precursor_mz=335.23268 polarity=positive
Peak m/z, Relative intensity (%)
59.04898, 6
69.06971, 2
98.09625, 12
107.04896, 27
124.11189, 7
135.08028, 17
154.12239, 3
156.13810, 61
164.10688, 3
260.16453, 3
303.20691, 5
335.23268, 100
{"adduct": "[M+H]+", "neutral_mass": "334.2256", "formula": "C19H30N2O3", "fragments": "156.13810 C9H18NO+, 135.08028 C9H11O+, 124.11189 C8H14N+, 107.04896 C7H7O+, 98.09625 C6H12N+", "smiles": "CCOc1ccc(CC(=O)NCC2CCN(CCOC)CC2)cc1", "instrument": "Orbitrap ID-X", "collision_energy": "NCE 20/45/60 merged"}
